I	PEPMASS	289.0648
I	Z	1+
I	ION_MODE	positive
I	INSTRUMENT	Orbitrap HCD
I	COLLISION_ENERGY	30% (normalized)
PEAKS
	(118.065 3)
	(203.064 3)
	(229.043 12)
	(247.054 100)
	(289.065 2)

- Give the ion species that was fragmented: [M+H]+
- Based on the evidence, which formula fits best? C14H12N2O3S
- SMILES: CC(=O)N(c1ccccc1)c1nc(C=CC(=O)O)cs1
